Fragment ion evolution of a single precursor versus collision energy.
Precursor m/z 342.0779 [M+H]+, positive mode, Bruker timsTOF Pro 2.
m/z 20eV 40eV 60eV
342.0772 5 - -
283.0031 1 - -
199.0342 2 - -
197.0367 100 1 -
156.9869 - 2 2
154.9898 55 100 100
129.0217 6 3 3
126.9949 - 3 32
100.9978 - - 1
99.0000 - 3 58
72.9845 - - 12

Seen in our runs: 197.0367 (C10H10ClO2+) tops the low-energy scan, 154.9898 (C7H4ClO2+) tops the high-energy scan.
1. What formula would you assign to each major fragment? 197.0367 C10H10ClO2+; 154.9898 C7H4ClO2+; 126.9949 C6H4ClO+; 99.0000 C5H4Cl+
2. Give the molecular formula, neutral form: C15H17Cl2N3O2
3. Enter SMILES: CC(C)Oc1ccc(C(=O)NCc2nn(C)cc2Cl)c(Cl)c1
